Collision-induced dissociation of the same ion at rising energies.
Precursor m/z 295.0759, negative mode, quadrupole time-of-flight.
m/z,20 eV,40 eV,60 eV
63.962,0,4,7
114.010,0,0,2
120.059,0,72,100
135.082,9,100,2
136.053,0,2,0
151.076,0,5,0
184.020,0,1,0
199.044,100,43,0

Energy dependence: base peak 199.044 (C9H11O3S-) at low CE -> 120.059 (C8H8O-) at high CE.
{"adduct": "[M-H]-", "formula": "C13H16N2O4S", "smiles": "COc1c(C)cc(C)cc1S(=O)(=O)Nc1cnoc1C", "name": "2-methoxy-3,5-dimethyl-N-(5-methyl-1,2-oxazol-4-yl)benzene-1-sulfonamide"}
